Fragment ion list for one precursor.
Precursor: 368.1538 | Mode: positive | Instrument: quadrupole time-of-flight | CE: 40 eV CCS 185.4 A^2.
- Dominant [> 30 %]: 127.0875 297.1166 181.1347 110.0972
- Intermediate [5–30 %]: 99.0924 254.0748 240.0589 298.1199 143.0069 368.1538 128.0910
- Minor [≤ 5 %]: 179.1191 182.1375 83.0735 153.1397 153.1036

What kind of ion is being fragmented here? [M+H]+
Seeing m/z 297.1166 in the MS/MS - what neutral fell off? C3H5NO
Molecular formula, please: C18H23ClFN3O2
Molecular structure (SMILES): CN1CCC(N2CCC(NC(=O)Cc3cccc(Cl)c3F)CC2)C1=O
